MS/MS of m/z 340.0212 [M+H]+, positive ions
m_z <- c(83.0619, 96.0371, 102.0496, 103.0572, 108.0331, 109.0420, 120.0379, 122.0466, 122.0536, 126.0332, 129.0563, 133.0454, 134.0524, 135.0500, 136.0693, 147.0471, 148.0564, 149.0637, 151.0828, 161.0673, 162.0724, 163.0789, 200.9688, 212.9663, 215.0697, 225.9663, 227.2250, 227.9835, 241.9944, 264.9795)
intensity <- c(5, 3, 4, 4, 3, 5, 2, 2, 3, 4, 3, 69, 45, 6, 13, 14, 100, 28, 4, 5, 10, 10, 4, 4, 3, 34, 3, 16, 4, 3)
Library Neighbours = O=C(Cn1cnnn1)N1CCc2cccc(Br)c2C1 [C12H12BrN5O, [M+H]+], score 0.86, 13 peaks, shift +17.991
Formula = C12H11BrFN5O
Precursor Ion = C12H12BrFN5O+
Groups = amide; benzene ring; aryl fluoride; aryl bromide
Smiles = C1CN(C(=O)Cn2cnnn2)Cc2c(F)cc(Br)cc21
Name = 1-(6-bromo-8-fluoro-1,2,3,4-tetrahydroisoquinolin-2-yl)-2-(1H-1,2,3,4-tetrazol-1-yl)ethan-1-one
Instrument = Bruker timsTOF Pro 2
Collision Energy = 60 eV
Ccs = 267.0
